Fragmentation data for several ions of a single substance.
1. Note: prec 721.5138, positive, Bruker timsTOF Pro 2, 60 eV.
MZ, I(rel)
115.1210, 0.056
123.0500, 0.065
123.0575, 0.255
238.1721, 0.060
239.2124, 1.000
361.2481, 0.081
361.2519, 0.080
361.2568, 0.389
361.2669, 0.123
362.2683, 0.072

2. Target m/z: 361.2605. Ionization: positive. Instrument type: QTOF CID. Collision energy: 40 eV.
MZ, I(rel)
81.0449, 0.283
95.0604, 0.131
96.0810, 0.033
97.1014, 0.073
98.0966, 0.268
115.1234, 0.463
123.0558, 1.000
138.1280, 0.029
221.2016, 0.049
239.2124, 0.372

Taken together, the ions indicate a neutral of 360.2533 from 721.5138 as [2M+H]+, 360.2532 from 361.2605 as [M+H]+.
Formula	C20H32N4O2
Fragments	from the [M+H]+ precursor, 239.2124 C14H27N2O+; 123.0558 C6H7N2O+; 115.1234 C6H15N2+; 98.0966 C6H12N+; 81.0449 C4H5N2+
Smiles	CC1CN(C(=O)CCc2c[nH]cn2)CC1CNC(=O)CC1CCCCC1
Name	rac-2-cyclohexyl-N-{[(3R,4S)-1-[3-(1H-imidazol-4-yl)propanoyl]-4-methylpyrrolidin-3-yl]methyl}acetamide
